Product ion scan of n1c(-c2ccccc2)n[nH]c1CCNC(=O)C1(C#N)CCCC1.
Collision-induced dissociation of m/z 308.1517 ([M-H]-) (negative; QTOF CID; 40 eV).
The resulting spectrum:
mz = 92.051; I = 8 / mz = 94.066; I = 14 / mz = 158.073; I = 3 / mz = 213.079; I = 100
Collision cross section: 178.1
